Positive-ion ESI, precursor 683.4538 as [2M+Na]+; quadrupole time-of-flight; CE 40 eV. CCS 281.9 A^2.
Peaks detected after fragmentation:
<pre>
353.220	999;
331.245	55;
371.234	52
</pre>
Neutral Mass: 330.2307
Formula: C20H30N2O2
